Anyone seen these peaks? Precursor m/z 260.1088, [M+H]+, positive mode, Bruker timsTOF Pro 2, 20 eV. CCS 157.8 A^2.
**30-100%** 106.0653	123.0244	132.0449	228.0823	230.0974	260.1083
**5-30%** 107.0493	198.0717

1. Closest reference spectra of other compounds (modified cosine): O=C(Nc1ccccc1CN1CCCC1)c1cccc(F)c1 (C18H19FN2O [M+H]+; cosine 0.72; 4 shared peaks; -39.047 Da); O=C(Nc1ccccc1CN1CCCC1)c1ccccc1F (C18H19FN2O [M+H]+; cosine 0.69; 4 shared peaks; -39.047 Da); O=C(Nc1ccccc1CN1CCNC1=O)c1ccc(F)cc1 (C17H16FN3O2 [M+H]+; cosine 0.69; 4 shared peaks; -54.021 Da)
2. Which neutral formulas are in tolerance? C7H16ClF2N5O (+1.5 ppm), C12H15F2NO3 (-1.8 ppm), C15H14FNO2 (+2.6 ppm); 16 CHNOPSFCl formulas within 10 ppm
3. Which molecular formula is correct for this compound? C15H14FNO2
4. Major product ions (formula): 230.0974 C14H13FNO+; 228.0823 C14H11FNO+; 198.0717 C13H9FN+; 132.0449 C8H6NO+; 123.0244 C7H4FO+; 107.0493 C7H7O+; 106.0653 C7H8N+
5. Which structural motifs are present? amide; methoxy; benzene ring; aryl fluoride
6. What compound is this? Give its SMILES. COCc1ccc(NC(=O)c2ccccc2F)cc1
